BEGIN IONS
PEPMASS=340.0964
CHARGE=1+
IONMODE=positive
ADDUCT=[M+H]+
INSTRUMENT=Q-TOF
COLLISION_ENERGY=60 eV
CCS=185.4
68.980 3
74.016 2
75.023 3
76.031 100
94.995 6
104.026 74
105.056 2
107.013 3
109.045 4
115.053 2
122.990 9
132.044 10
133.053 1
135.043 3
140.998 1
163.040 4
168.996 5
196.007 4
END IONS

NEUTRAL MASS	339.0889
PRECURSOR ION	C14H18N3O5S+
FRAGMENTS	122.990 C6H3OS+; 94.995 C5H3S+; 76.031 C6H4+
FORMULA	C14H17N3O5S
RDBE	8
GROUPS	amide; sulfonamide; benzene ring
SMILES	CON(C)S(=O)(=O)c1cccc(C(=O)Nc2c(C)noc2C)c1
